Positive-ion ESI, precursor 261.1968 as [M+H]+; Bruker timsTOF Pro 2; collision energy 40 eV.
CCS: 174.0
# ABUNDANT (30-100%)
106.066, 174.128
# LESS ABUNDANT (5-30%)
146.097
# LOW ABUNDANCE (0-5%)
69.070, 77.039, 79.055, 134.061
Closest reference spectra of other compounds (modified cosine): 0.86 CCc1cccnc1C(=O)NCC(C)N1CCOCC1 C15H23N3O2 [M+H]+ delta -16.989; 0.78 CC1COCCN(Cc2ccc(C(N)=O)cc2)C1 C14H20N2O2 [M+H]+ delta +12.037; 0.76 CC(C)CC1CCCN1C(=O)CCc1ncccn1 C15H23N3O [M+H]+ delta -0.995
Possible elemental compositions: C13H25FN2O2 (-1.9 ppm), C16H24N2O (+2.5 ppm), C14H29O2P (-3.8 ppm), C15H29ClO (-4.5 ppm), C9H21FN8 (+8.5 ppm)
Identify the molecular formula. C16H24N2O
Signature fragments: 77.039 = phenyl
double_bond_equivalents: 6
What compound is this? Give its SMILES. CC(C)NC(=O)Cc1ccc(NCC2CCC2)cc1
